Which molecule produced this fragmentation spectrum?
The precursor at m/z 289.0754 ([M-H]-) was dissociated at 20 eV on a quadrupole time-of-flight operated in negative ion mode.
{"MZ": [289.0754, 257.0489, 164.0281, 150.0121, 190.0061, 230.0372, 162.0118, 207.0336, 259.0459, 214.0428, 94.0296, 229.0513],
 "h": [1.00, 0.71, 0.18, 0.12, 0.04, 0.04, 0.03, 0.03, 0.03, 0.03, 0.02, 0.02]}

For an [M-H]- ion, the uncharged species has mass 289.0754 + 1.0073 = 290.0827 Da.
Formula: C15H15ClN2O2, +1.6 ppm, RDBE 9 (one of 52 candidates at 10 ppm).
Given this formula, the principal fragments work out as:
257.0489 C14H10ClN2O-, loss of methanol (CH4O)
230.0372 C13H9ClNO-, loss of C2H5NO
207.0336 C10H8ClN2O-, loss of C5H6O
190.0061 C10H5ClNO-, loss of C5H9NO
164.0281 C9H7ClN-, loss of C6H7NO2
162.0118 C9H5ClN-, loss of C6H9NO2
150.0121 C8H5ClN-, loss of C7H9NO2
Substructure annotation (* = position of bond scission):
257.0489 *CC(C#C)NC(=O)Cc1c[nH]c2cccc(Cl)c12
207.0336 *NC(=O)Cc1c[nH]c2cccc(Cl)c12
190.0061 *C(=O)Cc1c[nH]c2cccc(Cl)c12
164.0281 *Cc1c[nH]c2cccc(Cl)c12
Result: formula C15H15ClN2O2, SMILES C#CC(COC)NC(=O)Cc1c[nH]c2cccc(Cl)c12
